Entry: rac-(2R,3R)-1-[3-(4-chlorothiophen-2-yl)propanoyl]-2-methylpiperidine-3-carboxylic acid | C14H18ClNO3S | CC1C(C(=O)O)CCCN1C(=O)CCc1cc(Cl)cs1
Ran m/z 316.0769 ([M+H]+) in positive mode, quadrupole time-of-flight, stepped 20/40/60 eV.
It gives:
144.1030/1.00
130.9727/0.75
126.0923/0.63
316.0777/0.58
98.0973/0.31
298.0666/0.10
144.9886/0.03
82.0655/0.02
Ion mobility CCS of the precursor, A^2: 162.4
